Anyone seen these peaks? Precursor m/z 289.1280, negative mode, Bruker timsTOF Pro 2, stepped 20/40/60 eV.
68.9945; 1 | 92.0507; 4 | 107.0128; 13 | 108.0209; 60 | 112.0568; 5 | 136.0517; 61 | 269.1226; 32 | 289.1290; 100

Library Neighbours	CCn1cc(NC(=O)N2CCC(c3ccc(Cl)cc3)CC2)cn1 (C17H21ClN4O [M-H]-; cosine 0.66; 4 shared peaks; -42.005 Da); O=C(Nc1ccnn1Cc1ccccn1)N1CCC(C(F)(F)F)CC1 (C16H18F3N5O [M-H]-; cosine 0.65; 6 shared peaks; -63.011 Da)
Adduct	[M-H]-
Neutral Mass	290.1354
Formula	C12H17F3N4O
Fragments	269.1226 C12H15F2N4O-, 136.0517 C6H6N3O-, 108.0209 C4H2N3O-
Smiles	CCn1cc(NC(=O)N2CCC(C(F)(F)F)CC2)cn1
